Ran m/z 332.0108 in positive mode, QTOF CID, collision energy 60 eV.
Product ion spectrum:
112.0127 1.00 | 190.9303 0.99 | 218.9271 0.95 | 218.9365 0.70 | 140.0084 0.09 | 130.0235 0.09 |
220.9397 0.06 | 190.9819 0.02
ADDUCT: [M+H-NH3]+
FORMULA: C13H15BrF2N2O2
SMILES: CC(C)CN(CC(N)=O)C(=O)c1cc(F)c(F)cc1Br
